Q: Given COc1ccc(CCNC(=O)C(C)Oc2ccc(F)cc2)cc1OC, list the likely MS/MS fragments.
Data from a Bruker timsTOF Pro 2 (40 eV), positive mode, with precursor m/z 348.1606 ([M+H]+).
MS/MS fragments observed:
LESS ABUNDANT [5 to 30%]: 191.1074	164.0839	160.0890	149.0604	139.0560 [C8H8FO+]	135.0805 [C9H11O+]	135.0445 [C8H7O2+]	134.0733	133.0655	121.0655	119.0496 [C8H7O+]	111.0610 [C7H8F+]	105.0707	91.0550
ABUNDANT [over 30%]: 165.0915 [C10H13O2+]	150.0682
Collision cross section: 183.4
